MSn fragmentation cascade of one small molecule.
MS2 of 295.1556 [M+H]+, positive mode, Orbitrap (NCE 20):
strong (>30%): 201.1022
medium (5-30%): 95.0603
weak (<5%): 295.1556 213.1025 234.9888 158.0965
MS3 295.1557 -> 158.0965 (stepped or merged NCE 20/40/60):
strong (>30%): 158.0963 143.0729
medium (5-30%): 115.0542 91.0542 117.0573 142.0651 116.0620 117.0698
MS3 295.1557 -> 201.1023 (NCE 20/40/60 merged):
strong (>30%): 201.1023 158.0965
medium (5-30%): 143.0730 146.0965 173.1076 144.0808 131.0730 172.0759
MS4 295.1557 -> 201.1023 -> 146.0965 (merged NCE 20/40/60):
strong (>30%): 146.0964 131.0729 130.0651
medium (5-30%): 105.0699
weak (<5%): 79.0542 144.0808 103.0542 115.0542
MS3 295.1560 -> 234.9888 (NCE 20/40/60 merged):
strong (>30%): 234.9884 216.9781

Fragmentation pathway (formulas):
C17H19N4O+ -(C6H7N3O)-> C11H12N+
C17H19N4O+ -(C5H6N2)-> C12H13N2O+ -(C2HNO)-> C10H12N+
FORMULA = C17H18N4O
CLASS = Organoheterocyclic compounds > Indoles and derivatives > N-alkylindoles
NAME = alosetron
SMILES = Cc1[nH]cnc1CN1CCc2c(c3ccccc3n2C)C1=O
